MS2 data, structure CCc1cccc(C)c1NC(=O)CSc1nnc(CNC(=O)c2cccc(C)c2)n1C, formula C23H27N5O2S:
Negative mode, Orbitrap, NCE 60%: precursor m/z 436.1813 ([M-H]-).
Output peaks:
m/z;Rel. Int.
41.998;10
55.030;7
57.975;9
114.012;45
134.060;100
141.023;11
261.081;4
